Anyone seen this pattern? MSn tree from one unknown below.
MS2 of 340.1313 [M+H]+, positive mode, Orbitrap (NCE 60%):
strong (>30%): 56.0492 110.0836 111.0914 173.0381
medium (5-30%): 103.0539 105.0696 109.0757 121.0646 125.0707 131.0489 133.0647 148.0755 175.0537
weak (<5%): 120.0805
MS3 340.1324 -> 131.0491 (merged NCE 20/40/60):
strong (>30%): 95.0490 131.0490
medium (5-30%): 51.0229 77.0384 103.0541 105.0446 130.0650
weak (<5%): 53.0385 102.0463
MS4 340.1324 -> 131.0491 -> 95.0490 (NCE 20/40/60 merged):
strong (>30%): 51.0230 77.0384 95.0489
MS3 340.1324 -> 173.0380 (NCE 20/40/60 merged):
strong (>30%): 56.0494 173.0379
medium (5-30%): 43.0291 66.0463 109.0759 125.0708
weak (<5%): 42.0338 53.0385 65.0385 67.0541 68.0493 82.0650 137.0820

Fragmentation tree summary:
C15H22N3O4S+ -(C6H15N3O3S)-> C9H7O+ -(C3)-> C6H7O+
C15H22N3O4S+ -(C9H13NO2)-> C6H9N2O2S+
- Based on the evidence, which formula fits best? C15H21N3O4S
- Annotated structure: c1(C)nn(C)c(C)c1S(=O)(=O)NCC1(O)CCCc2occc21
